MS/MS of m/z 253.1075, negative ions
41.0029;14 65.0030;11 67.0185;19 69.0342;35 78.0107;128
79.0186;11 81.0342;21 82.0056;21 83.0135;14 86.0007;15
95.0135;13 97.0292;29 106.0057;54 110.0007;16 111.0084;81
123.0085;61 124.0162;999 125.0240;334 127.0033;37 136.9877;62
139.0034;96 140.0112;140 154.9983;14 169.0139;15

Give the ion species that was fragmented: [M-H]-. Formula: C13H18O5. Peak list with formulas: 140.0112 C6H4O4-, 139.0034 C6H3O4-, 125.0240 C6H5O3-, 124.0162 C6H4O3-, 123.0085 C6H3O3-, 106.0057 C6H2O2-, 78.0107 C5H2O-, 69.0342 C4H5O-. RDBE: 5. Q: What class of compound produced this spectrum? Benzenoids > Benzene and substituted derivatives > Benzoic acids and derivatives. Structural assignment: c1(C(=O)OCCCCCC)cc(O)c(O)c(O)c1. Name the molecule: Hexyl gallate. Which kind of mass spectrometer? Orbitrap ID-X. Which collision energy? NCE 60%.
